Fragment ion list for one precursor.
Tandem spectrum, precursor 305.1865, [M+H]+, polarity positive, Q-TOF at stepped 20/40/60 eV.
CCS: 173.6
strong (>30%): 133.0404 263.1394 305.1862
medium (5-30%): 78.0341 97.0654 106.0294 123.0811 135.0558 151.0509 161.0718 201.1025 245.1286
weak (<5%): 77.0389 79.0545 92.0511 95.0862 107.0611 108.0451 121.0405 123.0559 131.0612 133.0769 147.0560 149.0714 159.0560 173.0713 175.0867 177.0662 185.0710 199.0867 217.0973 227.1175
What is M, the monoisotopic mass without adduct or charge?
304.1787
Formula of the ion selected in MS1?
C17H25N2O3+
Identify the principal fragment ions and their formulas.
263.1394 C14H19N2O3+, 151.0509 C7H7N2O2+, 135.0558 C7H7N2O+, 133.0404 C7H5N2O+, 106.0294 C6H4NO+
Suggest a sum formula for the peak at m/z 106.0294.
C6H4NO+
Which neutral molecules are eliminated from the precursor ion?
C3H6 (propene) to 263.1394
Best-fit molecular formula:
C17H24N2O3
How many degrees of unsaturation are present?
7
Identify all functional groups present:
ester, pyridine, piperidine
Connectivity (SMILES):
CC(C)OC(=O)c1cccnc1N1CCC2OCCCC2C1
